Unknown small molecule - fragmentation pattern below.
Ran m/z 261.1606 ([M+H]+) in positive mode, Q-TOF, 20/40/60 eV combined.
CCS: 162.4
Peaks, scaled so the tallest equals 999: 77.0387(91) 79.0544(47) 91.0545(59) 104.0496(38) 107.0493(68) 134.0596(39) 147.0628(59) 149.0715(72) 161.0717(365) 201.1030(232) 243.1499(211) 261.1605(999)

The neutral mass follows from [M+H]+ as 261.1606 - 1.0073 = 260.1533 Da.
Candidate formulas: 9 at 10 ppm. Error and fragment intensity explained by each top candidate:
C12H21FN2O3 -1.1 ppm, 20%
C15H20N2O2 +3.3 ppm, 95%
C10H21ClN6 +6.5 ppm, 61%
C8H17FN8O +9.2 ppm, 70%
We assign C15H20N2O2, which fits the MS/MS peaks best (+3.3 ppm; RDBE = 7).
Going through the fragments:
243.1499 C15H19N2O+, loss of water (H2O)
201.1030 C12H13N2O+, loss of C3H8O
161.0717 C9H9N2O+, loss of C6H12O
149.0715 C8H9N2O+, loss of C7H12O
77.0387 C6H5+, loss of C9H16N2O2; phenyl
The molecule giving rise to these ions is Cc1ccc2oc(N3CC(C)C(O)C(C)C3)nc2c1 (C15H20N2O2).
